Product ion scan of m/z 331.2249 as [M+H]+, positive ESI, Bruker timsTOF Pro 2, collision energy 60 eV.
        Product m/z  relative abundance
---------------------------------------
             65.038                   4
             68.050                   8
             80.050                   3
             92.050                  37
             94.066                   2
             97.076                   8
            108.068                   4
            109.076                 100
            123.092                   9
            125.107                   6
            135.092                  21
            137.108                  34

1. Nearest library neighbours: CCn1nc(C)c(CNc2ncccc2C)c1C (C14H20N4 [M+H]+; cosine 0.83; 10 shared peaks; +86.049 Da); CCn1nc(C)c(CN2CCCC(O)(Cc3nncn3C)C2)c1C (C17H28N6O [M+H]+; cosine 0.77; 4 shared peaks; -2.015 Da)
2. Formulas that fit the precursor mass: C14H27FN6O2 (-1.0 ppm), C17H26N6O (+2.5 ppm), C21H30O3 (-5.7 ppm), C19H35ClS (+8.6 ppm); 17 CHNOPSFCl formulas within 10 ppm
3. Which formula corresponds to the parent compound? C17H26N6O
4. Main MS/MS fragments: 137.108 C8H13N2+; 109.076 C6H9N2+; 92.050 C6H6N+
5. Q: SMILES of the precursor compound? CCn1nc(C)c(CNC(=O)NCc2cccnc2N(C)C)c1C
